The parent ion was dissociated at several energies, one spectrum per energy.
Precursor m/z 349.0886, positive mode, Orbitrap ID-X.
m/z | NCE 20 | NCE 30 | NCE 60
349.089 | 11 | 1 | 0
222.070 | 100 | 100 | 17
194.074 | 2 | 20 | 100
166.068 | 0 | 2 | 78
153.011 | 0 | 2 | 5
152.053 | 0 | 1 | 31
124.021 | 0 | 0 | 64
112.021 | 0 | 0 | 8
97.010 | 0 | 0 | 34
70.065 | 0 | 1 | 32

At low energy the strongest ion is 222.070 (C10H12N3OS+), but at high energy 194.074 (C9H12N3S+) outgrows it.
1. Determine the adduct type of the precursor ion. [M+H]+
2. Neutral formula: C16H17ClN4OS
3. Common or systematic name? N~1~-(4-CHLOROPHENYL)-2-{[6-(1-PYRROLIDINYL)-3-PYRIDAZINYL]SULFANYL}ACETAMIDE
4. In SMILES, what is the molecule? O=C(CSc1ccc(N2CCCC2)nn1)Nc1ccc(Cl)cc1
